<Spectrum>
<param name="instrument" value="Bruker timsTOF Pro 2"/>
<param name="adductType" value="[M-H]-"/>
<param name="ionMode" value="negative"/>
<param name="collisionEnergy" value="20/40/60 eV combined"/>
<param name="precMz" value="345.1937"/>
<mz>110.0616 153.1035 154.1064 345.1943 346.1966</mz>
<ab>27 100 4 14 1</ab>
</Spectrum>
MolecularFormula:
C18H26N4O3
Formula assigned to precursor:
C18H25N4O3-
Note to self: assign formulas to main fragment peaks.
153.1035 C8H13N2O-; 110.0616 C6H8NO-
Write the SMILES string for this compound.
Cc1cnc(OC(C)C)c(NC(=O)N2CC3CCCC3(C(N)=O)C2)c1
